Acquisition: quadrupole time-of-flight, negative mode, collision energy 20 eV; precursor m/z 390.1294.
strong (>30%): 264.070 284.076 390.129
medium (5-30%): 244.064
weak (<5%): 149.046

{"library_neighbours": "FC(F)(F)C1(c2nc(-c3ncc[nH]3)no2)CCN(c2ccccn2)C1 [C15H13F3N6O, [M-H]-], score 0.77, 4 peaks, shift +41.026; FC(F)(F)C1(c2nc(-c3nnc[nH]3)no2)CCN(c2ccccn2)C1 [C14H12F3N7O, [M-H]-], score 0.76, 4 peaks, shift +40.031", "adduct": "[M-H]-", "formula": "C17H16F3N7O", "smiles": "FC(F)(F)C1(c2nc(-c3nnc(C4CC4)[nH]3)no2)CCN(c2ccccn2)C1"}
